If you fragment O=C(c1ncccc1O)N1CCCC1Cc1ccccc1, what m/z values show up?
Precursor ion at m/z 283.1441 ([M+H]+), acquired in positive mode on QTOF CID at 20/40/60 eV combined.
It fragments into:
BEGIN PEAKS
91.0553 Th, 55
94.0296 Th, 41
112.0403 Th, 4
115.0555 Th, 6
117.0709 Th, 13
122.0246 Th, 27
139.0511 Th, 5
145.1021 Th, 22
151.0512 Th, 30
162.1286 Th, 39
265.1346 Th, 6
283.1447 Th, 100
END PEAKS
Collision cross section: 160.1
